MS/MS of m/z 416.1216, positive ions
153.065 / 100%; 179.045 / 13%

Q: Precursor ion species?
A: [M+H]+
Q: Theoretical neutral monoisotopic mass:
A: 415.1144
Q: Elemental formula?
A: C21H16F3N3O3
Q: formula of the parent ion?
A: C21H17F3N3O3+
Q: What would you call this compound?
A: S1P1 Agonist III
Q: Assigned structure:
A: COc1ccncc1C(=O)NC(=O)Nc1ccc(-c2ccccc2)c(C(F)(F)F)c1
Q: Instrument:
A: Orbitrap ID-X
Q: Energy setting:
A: NCE 20
